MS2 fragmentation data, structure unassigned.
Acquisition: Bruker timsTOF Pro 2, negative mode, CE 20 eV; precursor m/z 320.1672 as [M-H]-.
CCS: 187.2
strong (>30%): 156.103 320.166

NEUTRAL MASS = 321.1740
PRECURSOR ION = C18H23FNO3-
FORMULA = C18H24FNO3
GROUPS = carboxylic acid; amide; benzene ring; piperidine; aryl fluoride
SMILES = CC(CC(=O)N1CCCCC1CCC(=O)O)c1cccc(F)c1
